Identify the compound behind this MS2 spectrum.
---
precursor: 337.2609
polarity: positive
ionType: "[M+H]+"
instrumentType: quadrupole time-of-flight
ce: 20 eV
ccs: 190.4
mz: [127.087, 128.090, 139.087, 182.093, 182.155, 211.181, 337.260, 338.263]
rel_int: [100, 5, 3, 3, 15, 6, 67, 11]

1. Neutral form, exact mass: 336.2525
2. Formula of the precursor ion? C18H33N4O2+
3. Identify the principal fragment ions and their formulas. 211.181 C12H23N2O+, 182.155 C11H20NO+, 139.087 C7H11N2O+, 127.087 C6H11N2O+
4. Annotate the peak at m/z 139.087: C7H11N2O+
5. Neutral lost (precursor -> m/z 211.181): C6H10N2O
6. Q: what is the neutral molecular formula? C18H32N4O2
7. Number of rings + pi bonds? 5
8. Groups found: methoxy; urea; pyrazole
9. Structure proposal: COCCn1cc(CNC(=O)N2CCC(C)(C)CC(C)(C)C2)cn1
